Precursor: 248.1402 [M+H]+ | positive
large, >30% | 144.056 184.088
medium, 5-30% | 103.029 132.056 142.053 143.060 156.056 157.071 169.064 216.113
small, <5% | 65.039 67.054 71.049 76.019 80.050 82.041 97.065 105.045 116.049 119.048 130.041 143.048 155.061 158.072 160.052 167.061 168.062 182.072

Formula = C13H17N3O2
Smiles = c1(N2CC(OC)CC2COC)cc(C#N)ccn1
Instrument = Bruker timsTOF Pro 2
Collision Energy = 40 eV
Ccs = 156.5
